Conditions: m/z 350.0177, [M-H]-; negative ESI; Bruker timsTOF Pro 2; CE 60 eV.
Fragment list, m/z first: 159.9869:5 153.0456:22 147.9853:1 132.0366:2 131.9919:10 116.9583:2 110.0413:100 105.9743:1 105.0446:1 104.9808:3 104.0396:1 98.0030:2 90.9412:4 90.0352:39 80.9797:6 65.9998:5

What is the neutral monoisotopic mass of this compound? 351.0245
Annotated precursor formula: C15H10ClFN3O2S-
Can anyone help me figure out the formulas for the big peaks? 110.0413 C6H5FN-; 90.0352 C6H4N-; 80.9797 C4HS-
Give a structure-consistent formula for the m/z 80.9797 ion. C4HS-
Proposed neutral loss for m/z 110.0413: C9H5ClN2O2S
What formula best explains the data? C15H11ClFN3O2S
Hydrogen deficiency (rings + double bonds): 11
Groups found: amide; aniline nitrogen; benzene ring; thiophene; aryl fluoride; aryl chloride
Molecular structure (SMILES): NC(=O)c1cc(NCc2cnoc2-c2ccc(Cl)s2)ccc1F
